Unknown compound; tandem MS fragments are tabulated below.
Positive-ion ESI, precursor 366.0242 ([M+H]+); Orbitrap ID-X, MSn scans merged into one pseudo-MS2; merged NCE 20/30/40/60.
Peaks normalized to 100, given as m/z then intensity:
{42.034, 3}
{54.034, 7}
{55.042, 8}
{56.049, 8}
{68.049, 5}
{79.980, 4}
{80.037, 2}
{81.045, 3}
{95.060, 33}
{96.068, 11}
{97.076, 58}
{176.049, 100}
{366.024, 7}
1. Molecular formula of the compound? C13H14Cl2FN3O2S
2. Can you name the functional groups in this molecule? sulfonamide, benzene ring, pyrazole, aryl fluoride, aryl chloride
3. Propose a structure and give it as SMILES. Cc1cnn(C)c1S(=O)(=O)NC(C)c1cc(F)c(Cl)cc1Cl
